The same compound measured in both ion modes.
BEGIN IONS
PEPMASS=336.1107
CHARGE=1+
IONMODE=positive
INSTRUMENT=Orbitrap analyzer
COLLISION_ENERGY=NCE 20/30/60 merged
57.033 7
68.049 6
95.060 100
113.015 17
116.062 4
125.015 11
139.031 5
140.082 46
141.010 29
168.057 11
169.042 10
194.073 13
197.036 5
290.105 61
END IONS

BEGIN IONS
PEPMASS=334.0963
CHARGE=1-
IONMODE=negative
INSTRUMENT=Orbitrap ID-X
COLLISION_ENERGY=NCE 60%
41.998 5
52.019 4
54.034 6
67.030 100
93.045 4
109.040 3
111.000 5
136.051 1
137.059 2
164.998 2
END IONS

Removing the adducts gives 335.1034 from 336.1107 as [M+H]+, 335.1036 from 334.0963 as [M-H]-.
formula: C16H18ClN3O3
fragments: from the [M+H]+ precursor, 290.105 C15H17ClN3O+; 141.010 C7H6ClO+; 140.082 C6H10N3O+; 113.015 C6H6Cl+; 95.060 C5H7N2+
smiles: CCC(NC(=O)C(C)n1cccn1)(C(=O)O)c1ccc(Cl)cc1
